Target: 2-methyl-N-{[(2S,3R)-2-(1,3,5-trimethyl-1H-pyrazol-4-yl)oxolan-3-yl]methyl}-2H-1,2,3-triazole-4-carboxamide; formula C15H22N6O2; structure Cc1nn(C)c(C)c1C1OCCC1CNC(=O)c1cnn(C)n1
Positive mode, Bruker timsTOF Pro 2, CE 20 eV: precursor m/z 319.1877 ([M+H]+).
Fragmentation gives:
83.0495	100	C5H7O+
110.0352	6	C4H4N3O+
111.0921	12	C6H11N2+
139.0618	15	C5H7N4O+
151.1231	3	C9H15N2+
165.1405	2	C10H17N2+
181.1340	40	C10H17N2O+
193.1342	62	C11H17N2O+
209.1033	76	C9H13N4O2+
319.1874	6	C15H23N6O2+
